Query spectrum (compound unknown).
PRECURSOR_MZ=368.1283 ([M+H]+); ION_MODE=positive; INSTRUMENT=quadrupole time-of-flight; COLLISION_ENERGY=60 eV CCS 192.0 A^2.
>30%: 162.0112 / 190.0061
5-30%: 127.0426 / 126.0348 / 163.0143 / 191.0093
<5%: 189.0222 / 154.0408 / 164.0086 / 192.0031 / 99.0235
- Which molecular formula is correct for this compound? C19H18ClN5O
- Structure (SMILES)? Cc1nccc(N2CCN(C(=O)c3ccc(Cl)c4cccnc34)CC2)n1
- So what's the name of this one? 5-chloro-8-[4-(2-methylpyrimidin-4-yl)piperazine-1-carbonyl]quinoline
